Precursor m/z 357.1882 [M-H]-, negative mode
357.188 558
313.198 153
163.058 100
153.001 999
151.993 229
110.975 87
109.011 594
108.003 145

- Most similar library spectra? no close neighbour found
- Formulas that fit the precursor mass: C13H30N2O9 (+1.0 ppm), C22H30O2S (-3.3 ppm), C14H32ClFN4OS (-4.1 ppm); 23 CHNOPSFCl formulas within 5 ppm
- Formula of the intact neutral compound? C22H30O2S
- PRECURSOR_FORMULA: C22H29O2S-
- Interpreted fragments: 153.001 C7H5O2S-; 151.993 C7H4O2S-; 109.011 C6H5S-
- Chemical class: Sesquiterpenoids
- Connectivity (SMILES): CC(C)=CCCC(C)=CCCC(C)=CCSc1ccccc1C(=O)O
- Give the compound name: Salirasib
- Instrument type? Orbitrap ID-X
- Which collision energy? NCE 20/30/60 merged
